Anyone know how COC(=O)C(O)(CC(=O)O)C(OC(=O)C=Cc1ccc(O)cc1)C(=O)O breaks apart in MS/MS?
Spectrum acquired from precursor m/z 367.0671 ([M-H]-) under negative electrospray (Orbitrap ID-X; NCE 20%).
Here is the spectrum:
strong (>30%): 127.003 [C5H3O4-] 141.019 [C6H5O4-] 163.040 [C9H7O3-] 189.004 [C6H5O7-] 201.055 219.066 [C12H11O4-] 229.050 [C13H9O4-]
medium (5-30%): 83.014 [C4H3O2-] 99.009 [C4H3O3-] 125.996 [C5H2O4-] 157.066 170.993 [C6H3O6-] 185.060 203.019 [C7H7O7-] 221.030 [C7H9O8-] 273.039 [C14H9O6-]
weak (<5%): 119.050 [C8H7O-] 159.030 [C6H7O5-] 173.045 [C7H9O5-]
